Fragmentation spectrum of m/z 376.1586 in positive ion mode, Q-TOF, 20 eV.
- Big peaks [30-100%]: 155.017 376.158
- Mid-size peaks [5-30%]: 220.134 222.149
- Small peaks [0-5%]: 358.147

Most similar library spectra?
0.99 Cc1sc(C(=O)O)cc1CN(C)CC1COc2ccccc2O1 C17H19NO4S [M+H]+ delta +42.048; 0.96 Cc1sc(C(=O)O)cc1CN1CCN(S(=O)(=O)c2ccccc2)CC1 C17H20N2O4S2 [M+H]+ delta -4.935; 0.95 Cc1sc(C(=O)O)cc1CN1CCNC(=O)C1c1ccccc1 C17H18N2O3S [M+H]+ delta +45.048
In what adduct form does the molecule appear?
[M+H]+
Possible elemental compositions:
C12H27ClFN5O3S (+1.6 ppm), C20H25NO4S (+2.4 ppm), C12H21N7O7 (+2.9 ppm), C13H19F6N5O (+5.2 ppm), C16H21N7O2S (+9.5 ppm); 83 CHNOPSFCl formulas within 10 ppm
Q: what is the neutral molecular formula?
C20H25NO4S
Unsaturation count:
9
Predicted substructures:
carboxylic acid; tertiary amine; benzene ring; morpholine; thiophene
SMILES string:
C1C(COc2ccccc2)OC(C)(C)CN1Cc1cc(C(=O)O)sc1C
